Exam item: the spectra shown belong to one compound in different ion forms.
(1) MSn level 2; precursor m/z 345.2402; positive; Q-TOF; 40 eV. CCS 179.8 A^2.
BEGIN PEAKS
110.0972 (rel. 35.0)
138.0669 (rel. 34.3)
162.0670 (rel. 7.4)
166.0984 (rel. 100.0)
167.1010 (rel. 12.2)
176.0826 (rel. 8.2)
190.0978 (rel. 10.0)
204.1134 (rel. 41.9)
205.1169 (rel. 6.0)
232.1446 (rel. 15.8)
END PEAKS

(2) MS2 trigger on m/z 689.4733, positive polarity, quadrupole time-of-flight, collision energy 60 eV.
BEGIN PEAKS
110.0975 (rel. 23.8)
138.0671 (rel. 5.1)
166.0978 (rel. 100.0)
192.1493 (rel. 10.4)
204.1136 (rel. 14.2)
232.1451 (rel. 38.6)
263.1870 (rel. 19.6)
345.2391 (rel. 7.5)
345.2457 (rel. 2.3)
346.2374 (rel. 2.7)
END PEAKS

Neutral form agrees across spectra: 344.2329 from 345.2402 as [M+H]+; 344.2330 from 689.4733 as [2M+H]+.
1. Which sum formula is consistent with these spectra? C18H28N6O
2. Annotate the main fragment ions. from the [M+H]+ precursor, 232.1446 C13H18N3O+, 204.1134 C11H14N3O+, 166.0984 C8H12N3O+, 138.0669 C6H8N3O+, 110.0972 C7H12N+
3. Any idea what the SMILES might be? C1(CN(C)c2cncc(OCC)n2)CCCN(C)C1c1cncn1C
